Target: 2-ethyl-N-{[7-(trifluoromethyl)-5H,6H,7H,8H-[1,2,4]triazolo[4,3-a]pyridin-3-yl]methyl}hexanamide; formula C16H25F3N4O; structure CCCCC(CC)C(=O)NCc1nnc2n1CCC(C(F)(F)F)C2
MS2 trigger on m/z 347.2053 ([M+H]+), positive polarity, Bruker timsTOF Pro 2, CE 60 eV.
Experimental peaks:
s (over 30%) | 192.0745, 204.0747
m (5 to 30%) | 172.0683, 152.0620, 132.0562, 130.0467, 103.0355, 150.0530, 82.0404, 105.0452, 221.1011
w (up to 5%) | 83.0482, 275.1117, 77.0202, 219.0852, 135.0792, 83.0295, 136.0867, 109.0450, 123.0666
Collision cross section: 183.2
